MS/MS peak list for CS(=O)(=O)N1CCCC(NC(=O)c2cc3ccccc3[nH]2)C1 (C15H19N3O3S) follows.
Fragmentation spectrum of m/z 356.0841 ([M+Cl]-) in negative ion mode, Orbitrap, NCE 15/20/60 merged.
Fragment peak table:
"mz","Height"
"41.9981","3"
"93.9963","21"
"116.0500","34"
"159.0560","4"
"242.1291","11"
"320.1075","100"
"356.0841","28"
